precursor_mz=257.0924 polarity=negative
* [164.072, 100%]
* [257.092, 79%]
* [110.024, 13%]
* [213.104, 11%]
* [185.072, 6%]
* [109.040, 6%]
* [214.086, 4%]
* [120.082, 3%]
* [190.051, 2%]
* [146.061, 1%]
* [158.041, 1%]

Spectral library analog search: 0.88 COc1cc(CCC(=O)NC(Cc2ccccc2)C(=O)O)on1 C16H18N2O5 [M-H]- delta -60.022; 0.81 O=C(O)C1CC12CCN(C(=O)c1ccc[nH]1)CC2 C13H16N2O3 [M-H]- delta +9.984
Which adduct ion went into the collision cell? [M-H]-
What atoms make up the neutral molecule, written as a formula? C14H14N2O3
Putative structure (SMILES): O=C(O)CCc1ccc(NC(=O)c2ccc[nH]2)cc1
Name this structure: 3-[4-(1H-pyrrole-2-amido)phenyl]propanoic acid
Instrument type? Bruker timsTOF Pro 2
Which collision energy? 20 eV
Collision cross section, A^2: 186.4
